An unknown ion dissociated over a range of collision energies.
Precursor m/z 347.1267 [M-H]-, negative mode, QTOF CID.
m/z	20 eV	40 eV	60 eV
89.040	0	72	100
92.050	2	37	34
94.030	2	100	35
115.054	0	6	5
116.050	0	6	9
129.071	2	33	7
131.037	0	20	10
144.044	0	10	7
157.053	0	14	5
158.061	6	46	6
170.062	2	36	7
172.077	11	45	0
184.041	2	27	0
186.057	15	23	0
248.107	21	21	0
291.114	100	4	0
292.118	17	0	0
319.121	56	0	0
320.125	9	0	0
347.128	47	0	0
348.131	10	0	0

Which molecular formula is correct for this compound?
C18H16N6O2
Write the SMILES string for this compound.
O=C(NC1CCN(c2ccccc2)C1=O)c1ccc(-c2nnn[nH]2)cc1
